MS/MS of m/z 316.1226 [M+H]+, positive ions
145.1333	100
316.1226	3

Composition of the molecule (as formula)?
C14H19ClFN3O2
Assign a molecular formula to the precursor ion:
C14H20ClFN3O2+
Fragment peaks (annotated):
145.1333 C7H17N2O+
SMILES:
CC(O)CN1CCN(C(=O)Nc2cc(F)cc(Cl)c2)CC1
Instrument:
Orbitrap ID-X
Which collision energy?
15% (normalized)
